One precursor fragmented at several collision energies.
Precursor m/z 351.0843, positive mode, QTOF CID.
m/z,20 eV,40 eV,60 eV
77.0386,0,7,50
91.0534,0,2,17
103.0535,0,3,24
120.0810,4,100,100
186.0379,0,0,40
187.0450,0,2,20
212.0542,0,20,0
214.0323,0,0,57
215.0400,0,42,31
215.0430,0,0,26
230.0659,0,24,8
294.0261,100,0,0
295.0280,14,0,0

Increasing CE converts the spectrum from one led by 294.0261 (C13H12NO3S2+) to one led by 120.0810 (C8H10N+).
1. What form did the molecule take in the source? [M+H]+
2. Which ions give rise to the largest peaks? 294.0261 C13H12NO3S2+; 215.0400 C12H9NOS+; 214.0323 C12H8NOS+; 186.0379 C11H8NS+; 120.0810 C8H10N+; 103.0535 C8H7+; 91.0534 C7H7+; 77.0386 C6H5+
3. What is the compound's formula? C16H18N2O3S2
4. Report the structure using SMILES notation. Cc1cccc(NC(=O)c2sccc2S(=O)(=O)NC2CC2)c1C
